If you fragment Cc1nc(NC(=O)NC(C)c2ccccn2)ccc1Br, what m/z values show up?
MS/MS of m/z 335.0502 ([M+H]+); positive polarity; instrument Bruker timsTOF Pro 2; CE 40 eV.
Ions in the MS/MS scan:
-----
78.034 = 0.04 = C5H4N+
91.044 = 0.03
106.066 = 1.00 = C7H8N+
123.092 = 0.26 = C7H11N2+
142.949 = 0.03
169.960 = 0.51 = C6H5BrN+
186.985 = 0.03
212.966 = 0.82 = C7H6BrN2O+
-----
Collision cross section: 167.7
